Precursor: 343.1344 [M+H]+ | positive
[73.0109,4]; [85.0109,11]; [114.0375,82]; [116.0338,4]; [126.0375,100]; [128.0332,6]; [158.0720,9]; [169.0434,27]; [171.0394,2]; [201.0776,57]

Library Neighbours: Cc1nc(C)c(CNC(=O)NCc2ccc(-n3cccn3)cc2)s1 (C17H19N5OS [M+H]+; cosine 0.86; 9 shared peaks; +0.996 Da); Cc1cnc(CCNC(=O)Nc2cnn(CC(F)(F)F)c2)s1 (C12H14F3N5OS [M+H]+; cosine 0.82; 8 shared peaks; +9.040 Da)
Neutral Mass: 342.1263
Candidate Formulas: C16H18N6OS (+2.5 ppm), C20H22O3S (-5.4 ppm), C18H16F2N4O (-6.1 ppm), C15H22N2O5S (+6.4 ppm), C13H22N6OS2 (-7.4 ppm); 72 CHNOPSFCl formulas within 10 ppm
Formula: C16H18N6OS
Precursor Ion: C16H19N6OS+
Fragments: 201.0776 C10H9N4O+, 126.0375 C6H8NS+, 114.0375 C5H8NS+
Smiles: C(=O)(NCc1cccc(-n2cncn2)c1)NCc1sc(C)nc1C
Instrument: Bruker timsTOF Pro 2
Collision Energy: 40 eV
Ccs: 169.3
